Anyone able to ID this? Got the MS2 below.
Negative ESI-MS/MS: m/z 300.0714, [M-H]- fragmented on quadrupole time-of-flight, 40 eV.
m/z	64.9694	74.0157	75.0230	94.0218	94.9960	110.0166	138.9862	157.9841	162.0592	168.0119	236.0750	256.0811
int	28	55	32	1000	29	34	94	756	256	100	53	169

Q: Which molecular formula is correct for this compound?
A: C13H16FNO4S
Q: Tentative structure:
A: c1cc(C(=O)O)cc(F)c1S(=O)(=O)N(C)C(C)C1CC1
